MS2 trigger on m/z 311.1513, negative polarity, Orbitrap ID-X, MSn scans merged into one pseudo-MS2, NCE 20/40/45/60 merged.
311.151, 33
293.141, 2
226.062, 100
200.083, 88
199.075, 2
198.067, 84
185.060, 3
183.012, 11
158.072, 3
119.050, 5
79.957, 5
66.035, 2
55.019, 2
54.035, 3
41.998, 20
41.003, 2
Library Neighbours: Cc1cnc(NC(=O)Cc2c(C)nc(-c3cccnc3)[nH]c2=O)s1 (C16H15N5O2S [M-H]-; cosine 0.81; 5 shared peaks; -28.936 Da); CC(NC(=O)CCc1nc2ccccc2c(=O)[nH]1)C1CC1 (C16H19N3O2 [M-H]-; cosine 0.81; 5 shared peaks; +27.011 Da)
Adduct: [M-H]-
Formula: C17H20N4O2
Fragments: 226.062 C12H8N3O2-; 200.083 C11H10N3O-; 198.067 C11H8N3O-; 185.060 C10H7N3O-; 41.998 CNO-
Diagnostic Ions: 41.998 = cyanate
Smiles: Cc1nc(-c2cccnc2)[nH]c(=O)c1CC(=O)NC(C)C1CC1
